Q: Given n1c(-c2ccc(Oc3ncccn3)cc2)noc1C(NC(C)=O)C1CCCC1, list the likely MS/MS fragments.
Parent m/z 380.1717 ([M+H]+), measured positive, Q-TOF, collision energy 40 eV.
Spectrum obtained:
81.071 [16] C6H9+ / 98.097 [100] C6H12N+ / 140.108 [23] C8H14NO+ / 170.072 [10] C10H8N3+ / 213.078 [13] C11H9N4O+
CCS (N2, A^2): 198.2
